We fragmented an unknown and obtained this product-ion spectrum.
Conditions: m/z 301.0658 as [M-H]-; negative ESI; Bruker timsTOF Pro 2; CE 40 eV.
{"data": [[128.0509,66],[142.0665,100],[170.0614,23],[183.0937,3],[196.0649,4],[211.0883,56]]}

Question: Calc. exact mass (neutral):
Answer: 302.0725
Question: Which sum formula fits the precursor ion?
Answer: C15H13N2O3S-
Question: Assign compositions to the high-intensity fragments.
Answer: 211.0883 C13H11N2O-; 196.0649 C12H8N2O-; 128.0509 C9H6N-
Question: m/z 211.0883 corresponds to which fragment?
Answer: C13H11N2O-
Question: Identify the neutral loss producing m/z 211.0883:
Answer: C2H2O2S
Question: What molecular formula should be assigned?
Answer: C15H14N2O3S
Question: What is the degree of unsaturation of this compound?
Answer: 10
Question: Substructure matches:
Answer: carboxylic acid; amide; thioether; benzene ring; pyridine
Question: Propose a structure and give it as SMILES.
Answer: S1CCC(NC(=O)c2nccc3ccccc23)(C(=O)O)C1
